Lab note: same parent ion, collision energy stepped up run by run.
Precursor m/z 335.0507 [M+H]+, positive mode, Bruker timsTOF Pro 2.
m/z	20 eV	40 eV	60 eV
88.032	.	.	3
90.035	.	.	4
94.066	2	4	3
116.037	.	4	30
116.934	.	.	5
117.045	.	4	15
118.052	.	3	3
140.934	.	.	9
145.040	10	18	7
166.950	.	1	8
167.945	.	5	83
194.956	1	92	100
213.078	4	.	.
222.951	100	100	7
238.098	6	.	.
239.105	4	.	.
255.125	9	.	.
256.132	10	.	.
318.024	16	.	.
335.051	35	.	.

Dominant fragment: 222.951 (C8H4BrN2O+) at low energy, 194.956 (C7H4BrN2+) at high energy.
{"fragments": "318.024 C14H13BrN3O+, 222.951 C8H4BrN2O+, 194.956 C7H4BrN2+, 145.040 C8H5N2O+, 117.045 C7H5N2+, 116.037 C7H4N2+", "formula": "C14H15BrN4O", "smiles": "NC12CCC1CN(C(=O)c1cccn3ncc(Br)c13)C2"}
